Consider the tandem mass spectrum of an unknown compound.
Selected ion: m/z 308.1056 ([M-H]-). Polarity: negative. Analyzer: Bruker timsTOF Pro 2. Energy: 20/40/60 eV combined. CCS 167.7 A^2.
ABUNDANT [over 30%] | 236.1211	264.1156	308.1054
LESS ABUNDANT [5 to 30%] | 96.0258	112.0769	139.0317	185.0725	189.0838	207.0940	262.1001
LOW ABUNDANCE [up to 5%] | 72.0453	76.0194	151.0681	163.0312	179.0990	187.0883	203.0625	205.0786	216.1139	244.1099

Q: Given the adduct [M-H]-, what is the neutral mass? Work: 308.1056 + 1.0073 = 309.1129 Da.
Accurate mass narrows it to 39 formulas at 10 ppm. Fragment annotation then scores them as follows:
C15H20NO4P -0.4 ppm, 78%
C14H16FN3O4 +1.3 ppm, 99%
C12H18F3N3OS +2.0 ppm, 48%
C10H21ClN5O2P +2.4 ppm, 57%
C15H20NO4P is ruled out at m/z 96.0258, a fragment that C14H16FN3O4 explains as C5H3FN-.
Assigned: C14H16FN3O4; ppm error +1.3; rings + double bonds 8.
Assign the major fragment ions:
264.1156 C13H15FN3O2-, loss of carbon dioxide (CO2)
262.1001 C13H13FN3O2-, loss of formic acid (or H2O + CO) (CH2O2)
236.1211 C12H15FN3O-, loss of C2O3
207.0940 C11H12FN2O-, loss of C3H3NO3
112.0769 C6H10NO-, loss of C8H5FN2O3
The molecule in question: (2S,5S)-1-(5-fluoropyridine-2-carbonyl)-5-(methylcarbamoyl)piperidine-2-carboxylic acid (C14H16FN3O4), SMILES C1C(C(=O)NC)CCC(C(=O)O)N1C(=O)c1ccc(F)cn1.
